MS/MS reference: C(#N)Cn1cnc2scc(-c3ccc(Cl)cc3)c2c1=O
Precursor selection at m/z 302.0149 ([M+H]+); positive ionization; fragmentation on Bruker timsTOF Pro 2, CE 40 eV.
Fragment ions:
abundant [>30%] at m/z 201.024	219.993	244.994 [C12H6ClN2S+].
less abundant [5-30%] at m/z 217.983	235.993	245.990.
